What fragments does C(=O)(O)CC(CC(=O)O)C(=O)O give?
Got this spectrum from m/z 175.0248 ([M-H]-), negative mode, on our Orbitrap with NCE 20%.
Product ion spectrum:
157.0133	999
175.0238	185
87.0445	121
113.0237	92
69.0340	85
131.0342	56
